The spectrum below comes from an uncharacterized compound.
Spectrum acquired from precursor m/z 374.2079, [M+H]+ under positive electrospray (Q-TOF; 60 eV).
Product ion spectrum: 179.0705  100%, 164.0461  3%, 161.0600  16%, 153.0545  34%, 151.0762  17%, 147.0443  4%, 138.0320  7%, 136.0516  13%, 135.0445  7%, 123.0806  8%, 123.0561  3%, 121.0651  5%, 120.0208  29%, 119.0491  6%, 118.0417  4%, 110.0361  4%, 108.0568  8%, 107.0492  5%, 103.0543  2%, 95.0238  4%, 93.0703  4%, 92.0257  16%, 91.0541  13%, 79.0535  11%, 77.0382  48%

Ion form [M+H]+; neutral M computed as 374.2079 - 1.0073 = 373.2006.
Searched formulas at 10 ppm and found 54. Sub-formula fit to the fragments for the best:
C13H27N9O2S -0.6 ppm, 100%
C20H27N3O4 +1.3 ppm, 100%
C18H29F2N3OS +1.8 ppm, 98%
C14H28N7O3P +4.0 ppm, 100%
C13H24FN9O3 +5.4 ppm, 100%
Parsimony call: C20H27N3O4 (+1.3 ppm, RDBE 9) beats C13H27N9O2S, which covers the fragments equally but needs more heteroatom kinds.
What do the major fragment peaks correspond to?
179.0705 C10H11O3+, loss of C10H17N3O
161.0600 C10H9O2+, loss of C10H19N3O2
153.0545 C8H9O3+, loss of C12H19N3O
151.0762 C9H11O2+, loss of C11H17N3O2
135.0445 C8H7O2+, loss of C12H21N3O2
123.0806 C8H11O+, loss of C12H17N3O3
91.0541 C7H7+, loss of C13H21N3O4; benzyl/tropylium
79.0535 C6H7+, loss of C14H21N3O4
77.0382 C6H5+, loss of C14H23N3O4; phenyl
Substructures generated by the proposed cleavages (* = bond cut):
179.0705 *Cc1cc(OC)c2c(c1)OCCO2
153.0545 *Oc1cc(*)cc2c1OCCO2
151.0762 *Cc1cc(*)c2c(c1)OCCO2
135.0445 *c1cc(*)c2c(c1)OCCO2
This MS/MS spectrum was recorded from CCn1nccc1C1OCCC1CNCc1cc(OC)c2c(c1)OCCO2, which has the formula C20H27N3O4.
